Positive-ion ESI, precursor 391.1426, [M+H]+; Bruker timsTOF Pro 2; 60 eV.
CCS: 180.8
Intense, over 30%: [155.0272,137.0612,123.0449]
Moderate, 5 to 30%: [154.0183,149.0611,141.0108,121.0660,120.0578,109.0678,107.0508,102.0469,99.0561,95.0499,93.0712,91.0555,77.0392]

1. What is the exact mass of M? 390.1346
2. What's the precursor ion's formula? C20H24ClN2O4+
3. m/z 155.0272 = C8H8ClO+
4. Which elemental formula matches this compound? C20H23ClN2O4
5. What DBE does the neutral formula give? 10
6. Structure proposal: CCOc1ccc(Cl)cc1CCNC(=O)N1CCOc2cc(O)ccc2C1
